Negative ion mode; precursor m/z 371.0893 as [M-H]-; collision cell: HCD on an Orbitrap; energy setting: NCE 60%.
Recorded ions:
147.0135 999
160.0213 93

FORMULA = C19H20N2O2S2
GROUPS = amide, thioether, benzene ring, indole, furan
SMILES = O=C(CSc1c[nH]c2ccccc12)N1CCSC(c2ccco2)CC1
